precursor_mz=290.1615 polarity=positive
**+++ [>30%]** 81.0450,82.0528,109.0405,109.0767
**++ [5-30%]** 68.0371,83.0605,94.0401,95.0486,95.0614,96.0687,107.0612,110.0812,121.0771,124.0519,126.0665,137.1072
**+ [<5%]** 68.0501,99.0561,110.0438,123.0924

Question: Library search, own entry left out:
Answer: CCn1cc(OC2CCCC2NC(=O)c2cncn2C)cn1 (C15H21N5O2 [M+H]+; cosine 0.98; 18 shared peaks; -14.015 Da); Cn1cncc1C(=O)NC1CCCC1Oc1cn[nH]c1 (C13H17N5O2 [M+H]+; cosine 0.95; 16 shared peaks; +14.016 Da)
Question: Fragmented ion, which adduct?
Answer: [M+H]+
Question: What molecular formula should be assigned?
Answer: C14H19N5O2
Question: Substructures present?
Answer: amide, imidazole, pyrazole
Question: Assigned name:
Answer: 1-methyl-N-[(1S,2R)-2-[(1-methyl-1H-pyrazol-4-yl)oxy]cyclopentyl]-1H-imidazole-5-carboxamide
Question: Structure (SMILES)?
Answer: Cn1cc(OC2CCCC2NC(=O)c2cncn2C)cn1
Question: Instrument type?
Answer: Bruker timsTOF Pro 2
Question: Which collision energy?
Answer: 60 eV
Question: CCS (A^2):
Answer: 170.9
